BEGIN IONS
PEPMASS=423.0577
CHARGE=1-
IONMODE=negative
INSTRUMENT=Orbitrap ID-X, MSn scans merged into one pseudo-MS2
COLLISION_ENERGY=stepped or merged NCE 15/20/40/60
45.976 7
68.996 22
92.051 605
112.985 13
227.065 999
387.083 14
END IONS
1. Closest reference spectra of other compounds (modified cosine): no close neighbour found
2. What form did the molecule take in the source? [M+Cl]-
3. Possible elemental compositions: C22H16N2O3S (+0.3 ppm), C14H26ClO6PS (+1.7 ppm), C9H19Cl2FN10S (+1.8 ppm), C20H18FO5P (+1.8 ppm); 93 CHNOPSFCl formulas within 5 ppm
4. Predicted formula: C22H16N2O3S
5. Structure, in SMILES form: O=C1c2ccccc2C2(O)N(c3ccccc3)C(=S)N(c3ccccc3)C12O
